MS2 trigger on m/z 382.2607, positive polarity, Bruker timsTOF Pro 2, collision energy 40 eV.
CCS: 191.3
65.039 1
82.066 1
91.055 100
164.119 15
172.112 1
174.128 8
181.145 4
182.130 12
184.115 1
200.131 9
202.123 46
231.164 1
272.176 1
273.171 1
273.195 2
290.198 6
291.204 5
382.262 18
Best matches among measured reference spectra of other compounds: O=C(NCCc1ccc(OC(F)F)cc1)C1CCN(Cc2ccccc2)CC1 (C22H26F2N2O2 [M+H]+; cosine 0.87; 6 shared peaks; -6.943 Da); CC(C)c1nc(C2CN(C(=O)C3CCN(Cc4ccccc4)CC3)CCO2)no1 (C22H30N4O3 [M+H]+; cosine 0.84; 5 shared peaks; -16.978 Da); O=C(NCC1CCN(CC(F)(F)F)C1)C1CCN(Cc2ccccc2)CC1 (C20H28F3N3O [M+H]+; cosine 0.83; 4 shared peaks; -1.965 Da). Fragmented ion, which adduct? [M+H]+. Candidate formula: C22H31N5O. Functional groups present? amide, tertiary amine, benzene ring, piperidine. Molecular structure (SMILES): C1C(NC(=O)C2CCN(Cc3ccccc3)CC2)CCc2nnc(C(C)C)n21.
